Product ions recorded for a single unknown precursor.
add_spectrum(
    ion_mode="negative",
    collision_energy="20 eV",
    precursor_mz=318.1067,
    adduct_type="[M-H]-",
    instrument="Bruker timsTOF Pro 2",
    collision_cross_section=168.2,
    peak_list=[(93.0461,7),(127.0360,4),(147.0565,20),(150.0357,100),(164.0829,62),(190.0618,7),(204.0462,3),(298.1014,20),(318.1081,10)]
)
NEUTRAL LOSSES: FH (hydrogen fluoride) to 298.1014
FORMULA: C16H15F2N3O2
GROUPS: amide; benzene ring; pyridine; aryl fluoride
SMILES: O=C(Cc1c(F)cccc1F)NCCC(=O)Nc1ccncc1
